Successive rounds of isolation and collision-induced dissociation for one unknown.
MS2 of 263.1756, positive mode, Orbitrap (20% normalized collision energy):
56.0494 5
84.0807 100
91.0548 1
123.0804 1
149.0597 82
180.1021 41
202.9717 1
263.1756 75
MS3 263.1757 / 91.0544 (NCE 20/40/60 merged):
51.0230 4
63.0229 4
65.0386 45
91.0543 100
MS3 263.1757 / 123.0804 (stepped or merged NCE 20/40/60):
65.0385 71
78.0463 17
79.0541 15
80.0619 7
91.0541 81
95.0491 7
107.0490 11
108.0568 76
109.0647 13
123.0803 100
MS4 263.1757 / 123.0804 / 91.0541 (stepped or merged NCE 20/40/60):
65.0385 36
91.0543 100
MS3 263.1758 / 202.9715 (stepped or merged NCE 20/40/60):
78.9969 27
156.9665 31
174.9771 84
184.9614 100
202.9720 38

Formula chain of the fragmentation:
C15H23N2O2+, minus C8H16N2O2 gives C7H7+
C15H23N2O2+, minus C7H12N2O gives C8H11O+, minus CH4O gives C7H7+
ADDUCT	[M+H]+
FORMULA	C15H22N2O2
SMILES	N1CCC(N(C)C(=O)c2ccc(C)c(OC)c2)CC1
